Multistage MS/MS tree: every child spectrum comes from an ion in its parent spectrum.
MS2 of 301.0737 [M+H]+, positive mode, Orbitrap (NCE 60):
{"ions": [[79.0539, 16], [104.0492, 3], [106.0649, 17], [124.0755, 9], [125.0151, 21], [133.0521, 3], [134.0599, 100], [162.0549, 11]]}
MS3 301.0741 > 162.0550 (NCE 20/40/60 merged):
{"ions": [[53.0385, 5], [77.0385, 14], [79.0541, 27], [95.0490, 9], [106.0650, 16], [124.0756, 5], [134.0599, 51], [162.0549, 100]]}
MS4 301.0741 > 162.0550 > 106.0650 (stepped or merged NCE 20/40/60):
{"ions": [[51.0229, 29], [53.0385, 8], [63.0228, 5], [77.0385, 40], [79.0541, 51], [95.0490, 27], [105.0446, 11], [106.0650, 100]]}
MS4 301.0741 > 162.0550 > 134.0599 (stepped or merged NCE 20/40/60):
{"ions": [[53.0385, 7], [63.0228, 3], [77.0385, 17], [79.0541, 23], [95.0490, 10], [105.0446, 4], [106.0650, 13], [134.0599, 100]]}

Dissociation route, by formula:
C16H14ClN2O2+ -(C7H6ClN)-> C9H8NO2+ -(C2O2)-> C7H8N+
C16H14ClN2O2+ -(C7H6ClN)-> C9H8NO2+ -(CO)-> C8H8NO+
Formula	C16H13ClN2O2
Smiles	Cc1ccc2oc(C(=O)NCc3ccc(Cl)cc3)cc2n1
